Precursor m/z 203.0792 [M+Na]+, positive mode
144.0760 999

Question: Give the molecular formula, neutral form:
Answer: C9H12N2O2
Question: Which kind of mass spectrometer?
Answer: Orbitrap ID-X
Question: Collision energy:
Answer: NCE 60
